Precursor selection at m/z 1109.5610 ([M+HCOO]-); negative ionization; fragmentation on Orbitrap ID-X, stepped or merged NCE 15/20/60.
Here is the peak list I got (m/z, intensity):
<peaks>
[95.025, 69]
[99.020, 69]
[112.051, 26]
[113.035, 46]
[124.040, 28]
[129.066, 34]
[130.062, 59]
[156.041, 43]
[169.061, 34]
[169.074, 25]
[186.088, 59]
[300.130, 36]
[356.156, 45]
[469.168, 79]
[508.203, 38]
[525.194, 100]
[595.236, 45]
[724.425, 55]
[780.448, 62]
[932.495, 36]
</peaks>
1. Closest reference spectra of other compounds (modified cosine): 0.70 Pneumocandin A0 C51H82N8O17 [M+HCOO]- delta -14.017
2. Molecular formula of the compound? C50H80N8O17
3. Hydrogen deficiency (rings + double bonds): 15
4. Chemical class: Organic acids and derivatives > Carboxylic acids and derivatives > Amino acids, peptides, and analogues
5. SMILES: CCC(C)CC(C)CCCCCCCCC(=O)NC1CC(O)C(O)NC(=O)C2C(O)CCN2C(=O)C(C(O)CC(N)=O)NC(=O)C(C(O)C(O)c2ccc(O)cc2)NC(=O)C2CC(O)CN2C(=O)C(C(C)O)NC1=O
6. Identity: Pneumocandin B0
